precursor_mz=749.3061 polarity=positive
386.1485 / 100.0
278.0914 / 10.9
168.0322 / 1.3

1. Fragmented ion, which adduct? [2M+Na]+
2. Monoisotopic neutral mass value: 363.1583
3. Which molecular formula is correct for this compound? C21H21N3O3
4. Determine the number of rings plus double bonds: 13
5. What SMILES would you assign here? Cc1ccc(OC2CCN(C(=O)c3n[nH]c4ccccc4c3=O)CC2)cc1
6. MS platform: Bruker timsTOF Pro 2
7. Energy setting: 60 eV
8. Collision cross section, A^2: 286.6
